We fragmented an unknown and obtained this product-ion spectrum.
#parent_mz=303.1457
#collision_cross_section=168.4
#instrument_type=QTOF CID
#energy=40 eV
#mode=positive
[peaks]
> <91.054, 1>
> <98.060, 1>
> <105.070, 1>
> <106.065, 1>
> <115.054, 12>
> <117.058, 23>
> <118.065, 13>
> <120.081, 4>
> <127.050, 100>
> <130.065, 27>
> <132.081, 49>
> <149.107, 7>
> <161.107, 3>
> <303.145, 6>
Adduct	[M+H]+
Neutral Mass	302.1379
Precursor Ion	C15H19N4O3+
Fragments	132.081 C9H10N+; 130.065 C9H8N+; 127.050 C5H7N2O2+
Formula	C15H18N4O3
Rdbe	9
Groups	amide; imide; urea; pyridine; pyrrolidine
Smiles	O=C1N(CC(=O)N2CCCC2c2cccnc2)CC(=O)N1C
